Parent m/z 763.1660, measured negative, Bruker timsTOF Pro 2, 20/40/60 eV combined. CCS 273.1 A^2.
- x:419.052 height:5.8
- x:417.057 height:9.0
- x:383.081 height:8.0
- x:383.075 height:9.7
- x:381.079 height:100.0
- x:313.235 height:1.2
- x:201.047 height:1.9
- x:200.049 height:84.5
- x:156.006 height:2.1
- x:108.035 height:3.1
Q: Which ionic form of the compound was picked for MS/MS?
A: [2M-H]-
Q: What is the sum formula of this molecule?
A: C16H19ClN4O3S
Q: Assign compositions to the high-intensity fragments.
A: 381.079 C16H18ClN4O3S-
Q: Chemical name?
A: 1-[1-(3-chlorophenyl)ethyl]-3-[5-(dimethylsulfamoyl)pyridin-2-yl]urea
Q: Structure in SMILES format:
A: CC(NC(=O)Nc1ccc(S(=O)(=O)N(C)C)cn1)c1cccc(Cl)c1
